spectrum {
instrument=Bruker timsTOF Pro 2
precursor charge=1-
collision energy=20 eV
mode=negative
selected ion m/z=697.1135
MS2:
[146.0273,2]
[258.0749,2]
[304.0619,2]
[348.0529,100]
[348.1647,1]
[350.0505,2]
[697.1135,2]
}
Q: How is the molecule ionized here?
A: [2M-H]-
Q: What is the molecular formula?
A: C14H14F3NO4S
Q: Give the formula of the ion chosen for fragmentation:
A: C28H27F6N2O8S2-
Q: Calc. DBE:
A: 7
Q: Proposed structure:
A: O=C(Cc1ccc(OC(F)(F)F)cc1)NC1(C(=O)O)CCSC1
